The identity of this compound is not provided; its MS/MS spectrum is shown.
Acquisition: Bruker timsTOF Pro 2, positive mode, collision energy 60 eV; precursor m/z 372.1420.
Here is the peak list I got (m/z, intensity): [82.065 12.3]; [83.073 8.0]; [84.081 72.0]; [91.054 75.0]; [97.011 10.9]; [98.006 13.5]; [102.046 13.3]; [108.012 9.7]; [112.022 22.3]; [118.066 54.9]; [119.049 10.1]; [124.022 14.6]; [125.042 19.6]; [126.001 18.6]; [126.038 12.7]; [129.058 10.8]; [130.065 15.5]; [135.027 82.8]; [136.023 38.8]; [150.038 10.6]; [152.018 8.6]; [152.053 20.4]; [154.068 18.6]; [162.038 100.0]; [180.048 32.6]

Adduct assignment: [M+H]+. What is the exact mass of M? 371.1337. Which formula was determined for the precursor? C16H26N3O3S2+. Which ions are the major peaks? 180.048 C9H10NOS+, 162.038 C9H8NS+, 136.023 C7H6NS+, 135.027 C8H7S+, 84.081 C5H10N+. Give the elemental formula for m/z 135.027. C8H7S+. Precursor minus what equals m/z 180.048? C7H16N2O2S. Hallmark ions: 84.081 = tetrahydropyridinium (piperidine type). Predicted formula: C16H25N3O3S2. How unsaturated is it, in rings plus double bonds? 6. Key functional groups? amide; sulfonamide; piperidine; thiazole. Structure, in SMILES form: CN(C(=O)c1scnc1C1CCCC1)C1CCN(S(C)(=O)=O)CC1.
